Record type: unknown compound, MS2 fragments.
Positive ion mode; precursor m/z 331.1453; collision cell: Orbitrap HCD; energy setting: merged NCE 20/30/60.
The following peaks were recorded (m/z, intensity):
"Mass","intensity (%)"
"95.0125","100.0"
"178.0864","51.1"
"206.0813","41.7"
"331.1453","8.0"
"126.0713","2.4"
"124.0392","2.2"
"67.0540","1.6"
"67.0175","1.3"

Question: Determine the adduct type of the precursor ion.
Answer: [M+H]+
Question: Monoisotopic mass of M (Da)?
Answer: 330.1380
Question: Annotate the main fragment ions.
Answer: 206.0813 C11H12NO3+; 178.0864 C10H12NO2+; 95.0125 C5H3O2+
Question: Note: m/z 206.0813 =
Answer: C11H12NO3+
Question: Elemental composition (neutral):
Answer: C18H19FN2O3
Question: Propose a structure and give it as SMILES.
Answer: CN(C(=O)C1CCN(C(=O)c2ccoc2)CC1)c1ccccc1F
